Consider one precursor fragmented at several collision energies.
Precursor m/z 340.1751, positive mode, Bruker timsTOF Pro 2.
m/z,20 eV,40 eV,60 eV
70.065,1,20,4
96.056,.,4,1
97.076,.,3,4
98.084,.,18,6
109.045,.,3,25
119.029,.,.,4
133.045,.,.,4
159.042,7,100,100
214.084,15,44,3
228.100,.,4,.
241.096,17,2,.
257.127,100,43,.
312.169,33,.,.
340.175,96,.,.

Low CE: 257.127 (C13H16F3N2+) most intense. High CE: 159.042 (C8H6F3+) most intense.
1. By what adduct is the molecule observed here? [M+H]+
2. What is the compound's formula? C16H20F3N5
3. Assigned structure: n1cc(CN2CCN(Cc3ccc(C(F)(F)F)cc3)CC2)n(C)n1
4. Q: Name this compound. 1-[(1-methyl-1H-1,2,3-triazol-5-yl)methyl]-4-{[4-(trifluoromethyl)phenyl]methyl}piperazine
